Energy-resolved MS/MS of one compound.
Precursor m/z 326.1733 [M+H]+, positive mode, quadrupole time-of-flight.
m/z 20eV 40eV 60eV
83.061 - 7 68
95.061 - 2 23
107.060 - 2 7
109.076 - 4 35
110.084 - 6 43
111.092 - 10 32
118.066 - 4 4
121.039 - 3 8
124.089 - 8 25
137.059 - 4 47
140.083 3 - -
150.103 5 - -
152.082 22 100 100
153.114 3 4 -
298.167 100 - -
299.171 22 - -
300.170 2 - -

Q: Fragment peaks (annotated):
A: 152.082 C7H10N3O+, 124.089 C6H10N3+, 111.092 C6H11N2+, 110.084 C6H10N2+, 109.076 C6H9N2+, 95.061 C5H7N2+
Q: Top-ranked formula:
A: C16H19N7O
Q: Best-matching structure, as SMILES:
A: Cc1ccccc1-c1nnn(CC(=O)Nc2c(C)nn(C)c2C)n1
Q: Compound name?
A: 2-[5-(2-methylphenyl)-2H-1,2,3,4-tetrazol-2-yl]-N-(1,3,5-trimethyl-1H-pyrazol-4-yl)acetamide
